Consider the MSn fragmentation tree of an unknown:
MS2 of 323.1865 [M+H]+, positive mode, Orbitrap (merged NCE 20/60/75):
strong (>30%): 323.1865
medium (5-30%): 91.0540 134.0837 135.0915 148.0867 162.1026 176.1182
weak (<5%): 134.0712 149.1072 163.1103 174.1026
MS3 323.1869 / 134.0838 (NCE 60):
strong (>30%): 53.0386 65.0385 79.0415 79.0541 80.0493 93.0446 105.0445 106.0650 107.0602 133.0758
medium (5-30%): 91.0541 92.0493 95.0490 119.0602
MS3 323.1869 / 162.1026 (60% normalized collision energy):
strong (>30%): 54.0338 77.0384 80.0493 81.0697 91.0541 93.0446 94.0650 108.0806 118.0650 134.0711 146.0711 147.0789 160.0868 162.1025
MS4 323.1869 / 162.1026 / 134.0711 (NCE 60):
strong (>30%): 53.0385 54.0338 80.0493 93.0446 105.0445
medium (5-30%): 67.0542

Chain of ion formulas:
C19H23N4O+, minus C11H13N2O gives C8H10N2+
C19H23N4O+, minus C10H11NO gives C9H12N3+, minus C2H4 gives C7H8N3+
Which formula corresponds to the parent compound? C19H22N4O
SMILES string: O=C1CN(c2ncnc3c2CCCC3)CCN1Cc1ccccc1
